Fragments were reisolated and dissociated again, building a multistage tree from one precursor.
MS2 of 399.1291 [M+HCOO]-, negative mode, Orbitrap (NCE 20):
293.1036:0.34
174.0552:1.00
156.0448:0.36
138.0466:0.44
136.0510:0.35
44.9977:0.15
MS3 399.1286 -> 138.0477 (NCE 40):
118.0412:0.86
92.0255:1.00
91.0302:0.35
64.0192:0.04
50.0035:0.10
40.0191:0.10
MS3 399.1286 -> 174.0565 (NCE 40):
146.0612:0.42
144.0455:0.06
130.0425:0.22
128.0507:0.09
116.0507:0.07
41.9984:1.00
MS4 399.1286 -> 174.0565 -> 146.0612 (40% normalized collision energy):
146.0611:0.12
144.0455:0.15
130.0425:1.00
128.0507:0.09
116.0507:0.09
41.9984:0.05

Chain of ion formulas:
C17H18F3N4O4- -(C11H13F2NO4)-> C6H5FN3-
C17H18F3N4O4- -(C7H10F3N3O2)-> C10H8NO2- -(CO)-> C9H8NO-
{"formula": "C16H17F3N4O2", "smiles": "O=C(NCc1nccn1CC(F)(F)F)NC1c2ccccc2CC1O"}
